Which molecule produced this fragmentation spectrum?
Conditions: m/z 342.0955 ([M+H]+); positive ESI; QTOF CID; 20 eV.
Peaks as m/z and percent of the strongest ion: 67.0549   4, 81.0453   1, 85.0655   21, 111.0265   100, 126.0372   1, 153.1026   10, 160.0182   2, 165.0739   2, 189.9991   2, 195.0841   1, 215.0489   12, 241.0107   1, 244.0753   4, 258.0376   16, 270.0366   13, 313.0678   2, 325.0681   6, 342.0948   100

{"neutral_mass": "341.0868", "fragments": "258.0376 C9H12N3O2S2+; 111.0265 C6H7S+; 85.0655 C5H9O+", "formula": "C14H19N3O3S2", "groups": "sulfonamide; thiophene; pyrazole", "smiles": "O=S(=O)(NCCc1ccsc1)c1cnn(C2CCOCC2)c1"}
